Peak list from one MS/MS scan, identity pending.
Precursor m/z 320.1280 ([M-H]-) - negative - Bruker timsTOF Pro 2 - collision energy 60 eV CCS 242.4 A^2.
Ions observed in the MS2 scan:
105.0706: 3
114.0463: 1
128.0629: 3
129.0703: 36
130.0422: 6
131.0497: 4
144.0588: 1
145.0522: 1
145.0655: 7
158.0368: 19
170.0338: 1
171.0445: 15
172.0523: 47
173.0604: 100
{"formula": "C20H19NO3", "groups": "amide, benzene ring", "smiles": "Cc1cccc(C)c1NC(=O)c1cc(=O)c2ccc(C)c(C)c2o1"}
